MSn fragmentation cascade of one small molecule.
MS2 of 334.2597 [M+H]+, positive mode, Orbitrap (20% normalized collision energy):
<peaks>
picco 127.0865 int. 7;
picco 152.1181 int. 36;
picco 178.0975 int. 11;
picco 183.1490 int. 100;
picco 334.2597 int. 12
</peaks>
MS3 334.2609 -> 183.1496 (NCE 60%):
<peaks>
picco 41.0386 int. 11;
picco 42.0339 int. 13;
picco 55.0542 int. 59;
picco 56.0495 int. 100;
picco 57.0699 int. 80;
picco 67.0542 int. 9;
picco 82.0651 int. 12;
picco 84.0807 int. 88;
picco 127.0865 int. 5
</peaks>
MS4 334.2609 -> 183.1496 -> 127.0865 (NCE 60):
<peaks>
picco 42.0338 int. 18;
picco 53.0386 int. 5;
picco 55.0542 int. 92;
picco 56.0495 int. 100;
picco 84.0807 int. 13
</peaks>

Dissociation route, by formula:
C18H32N5O+ -(C8H13N3)-> C10H19N2O+ -(C4H8)-> C6H11N2O+
Formula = C18H31N5O
Smiles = C1CC(NC(=O)NCc2cccc(N(C)C)n2)CCN1C(C)(C)C
